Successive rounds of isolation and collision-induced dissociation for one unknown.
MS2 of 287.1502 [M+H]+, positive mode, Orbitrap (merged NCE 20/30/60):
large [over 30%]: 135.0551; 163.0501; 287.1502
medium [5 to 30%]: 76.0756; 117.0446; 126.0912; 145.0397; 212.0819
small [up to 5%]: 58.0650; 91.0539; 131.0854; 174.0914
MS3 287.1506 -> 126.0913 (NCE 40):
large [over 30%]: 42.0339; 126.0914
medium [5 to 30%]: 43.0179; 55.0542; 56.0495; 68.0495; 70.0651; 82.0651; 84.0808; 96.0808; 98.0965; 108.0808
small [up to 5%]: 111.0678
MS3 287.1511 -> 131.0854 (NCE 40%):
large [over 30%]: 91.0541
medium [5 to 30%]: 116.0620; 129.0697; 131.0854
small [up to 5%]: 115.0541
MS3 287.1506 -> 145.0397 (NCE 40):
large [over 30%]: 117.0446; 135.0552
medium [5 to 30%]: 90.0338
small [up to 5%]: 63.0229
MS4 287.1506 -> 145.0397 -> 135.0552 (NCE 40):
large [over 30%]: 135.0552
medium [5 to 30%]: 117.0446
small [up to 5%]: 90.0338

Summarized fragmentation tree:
C15H19N4O2+ -(C8H7N3O)-> C7H12NO+
C15H19N4O2+ -(C7H14N2O)-> C8H5N2O+
Composition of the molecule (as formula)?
C15H18N4O2
Assigned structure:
CN1CCOC2CN(C(=O)c3ccc4cc[nH]c4n3)CC21
